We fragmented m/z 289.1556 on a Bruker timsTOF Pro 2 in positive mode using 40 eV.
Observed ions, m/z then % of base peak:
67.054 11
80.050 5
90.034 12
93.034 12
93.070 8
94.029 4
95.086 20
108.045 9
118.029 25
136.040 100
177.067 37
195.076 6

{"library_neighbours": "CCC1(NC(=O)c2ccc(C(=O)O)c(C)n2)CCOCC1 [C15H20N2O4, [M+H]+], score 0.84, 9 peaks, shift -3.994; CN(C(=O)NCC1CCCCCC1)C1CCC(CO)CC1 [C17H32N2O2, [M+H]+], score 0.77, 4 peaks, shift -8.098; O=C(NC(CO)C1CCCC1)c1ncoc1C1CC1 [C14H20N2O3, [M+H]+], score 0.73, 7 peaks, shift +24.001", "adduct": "[M+H]+", "formula": "C16H20N2O3", "groups": "carboxylic acid; amide; pyridine", "smiles": "Cc1nc(C(=O)N(C)CC2CC=CCC2)ccc1C(=O)O"}
